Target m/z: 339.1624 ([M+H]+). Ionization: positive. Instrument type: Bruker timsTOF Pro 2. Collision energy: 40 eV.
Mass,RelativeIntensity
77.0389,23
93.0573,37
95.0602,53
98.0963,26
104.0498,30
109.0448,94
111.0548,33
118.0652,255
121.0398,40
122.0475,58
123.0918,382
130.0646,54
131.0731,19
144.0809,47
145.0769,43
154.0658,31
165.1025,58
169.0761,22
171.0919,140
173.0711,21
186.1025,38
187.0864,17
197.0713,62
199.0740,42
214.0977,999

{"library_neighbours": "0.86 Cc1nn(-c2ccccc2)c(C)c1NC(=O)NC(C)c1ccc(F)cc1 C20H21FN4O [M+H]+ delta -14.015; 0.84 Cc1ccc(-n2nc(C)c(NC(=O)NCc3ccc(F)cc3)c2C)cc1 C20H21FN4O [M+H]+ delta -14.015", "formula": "C19H19FN4O", "fragments": "214.0977 C12H12N3O+; 123.0918 C7H11N2+; 118.0652 C8H8N+", "smiles": "c1(-n2nc(C)c(NC(=O)NCc3ccc(F)cc3)c2C)ccccc1"}
